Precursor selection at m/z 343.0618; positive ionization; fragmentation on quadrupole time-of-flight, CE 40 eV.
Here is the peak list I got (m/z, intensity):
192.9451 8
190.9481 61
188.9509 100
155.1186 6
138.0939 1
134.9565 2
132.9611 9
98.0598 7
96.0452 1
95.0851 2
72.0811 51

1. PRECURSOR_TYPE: [M+H]+
2. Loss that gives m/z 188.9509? C8H14N2O
3. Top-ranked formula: C15H16Cl2N2O3
4. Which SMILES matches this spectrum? O=C(NCC1CC(=O)N(C2CC2)C1)c1c(O)cc(Cl)cc1Cl
